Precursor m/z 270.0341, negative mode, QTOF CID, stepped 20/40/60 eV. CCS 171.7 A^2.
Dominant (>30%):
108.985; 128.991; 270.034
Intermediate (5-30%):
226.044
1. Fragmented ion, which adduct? [M-H]-
2. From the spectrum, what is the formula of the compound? C12H11ClFNO3
3. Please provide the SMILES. O=C(O)C1CCN(C(=O)c2ccc(Cl)cc2F)C1
